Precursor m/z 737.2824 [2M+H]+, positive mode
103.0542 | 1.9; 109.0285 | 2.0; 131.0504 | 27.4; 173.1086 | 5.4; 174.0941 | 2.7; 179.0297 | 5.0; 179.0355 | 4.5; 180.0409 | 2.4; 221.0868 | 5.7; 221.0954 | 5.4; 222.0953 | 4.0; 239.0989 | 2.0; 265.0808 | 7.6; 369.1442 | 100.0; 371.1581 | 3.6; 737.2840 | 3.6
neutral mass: 368.1372
formula: C20H20N2O5
fragments: 369.1442 C20H21N2O5+, 173.1086 C11H13N2+, 131.0504 C9H7O+
groups: carboxylic acid; amide; lactam; benzene ring
smiles: O=C(O)COc1cccc(C(=O)N2CCNC(=O)CC2c2ccccc2)c1
name: 2-[3-(5-oxo-7-phenyl-1,4-diazepane-1-carbonyl)phenoxy]acetic acid
instrument: Bruker timsTOF Pro 2
collision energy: 20/40/60 eV combined
ccs: 258.5
